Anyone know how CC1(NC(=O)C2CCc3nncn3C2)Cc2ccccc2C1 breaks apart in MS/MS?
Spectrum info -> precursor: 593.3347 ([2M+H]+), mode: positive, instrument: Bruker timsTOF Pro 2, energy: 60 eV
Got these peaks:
> 30 % | 131.0864	167.0938	297.1719
≤ 5 % | 96.0565	122.0733	138.0671	150.0675	160.1126
Ion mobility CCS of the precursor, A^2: 247.9
